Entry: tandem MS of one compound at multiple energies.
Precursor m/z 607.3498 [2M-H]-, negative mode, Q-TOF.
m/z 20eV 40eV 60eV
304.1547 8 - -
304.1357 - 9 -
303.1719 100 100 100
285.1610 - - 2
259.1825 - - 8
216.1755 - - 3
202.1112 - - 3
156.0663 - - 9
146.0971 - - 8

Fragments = 303.1719 C17H23N2O3-
Formula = C17H24N2O3
Smiles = CC(C)CC(NC(=O)C1(c2cccnc2)CCCC1)C(=O)O
